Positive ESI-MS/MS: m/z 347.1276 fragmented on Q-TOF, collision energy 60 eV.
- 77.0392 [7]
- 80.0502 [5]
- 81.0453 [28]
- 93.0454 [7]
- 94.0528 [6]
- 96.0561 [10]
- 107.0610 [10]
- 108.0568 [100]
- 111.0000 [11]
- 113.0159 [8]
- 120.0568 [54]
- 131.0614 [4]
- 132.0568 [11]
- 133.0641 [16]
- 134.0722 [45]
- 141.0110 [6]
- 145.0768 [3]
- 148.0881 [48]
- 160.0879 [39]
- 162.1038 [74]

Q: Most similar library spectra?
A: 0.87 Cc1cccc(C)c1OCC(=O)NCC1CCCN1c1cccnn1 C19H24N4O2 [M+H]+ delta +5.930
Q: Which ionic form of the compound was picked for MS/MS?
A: [M+H]+
Q: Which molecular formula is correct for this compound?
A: C17H19ClN4O2
Q: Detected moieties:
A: amide; benzene ring; pyrrolidine; aryl chloride
Q: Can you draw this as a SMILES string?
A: c1cccc(Cl)c1OCC(=O)NCC1CCCN1c1cccnn1
